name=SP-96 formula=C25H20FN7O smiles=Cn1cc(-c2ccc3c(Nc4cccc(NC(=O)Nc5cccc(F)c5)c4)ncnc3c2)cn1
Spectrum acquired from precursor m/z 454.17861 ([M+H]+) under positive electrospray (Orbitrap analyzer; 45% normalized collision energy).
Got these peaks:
112.05572 2 C6H7FN+
317.15204 21
343.13135 100 C19H15N6O+
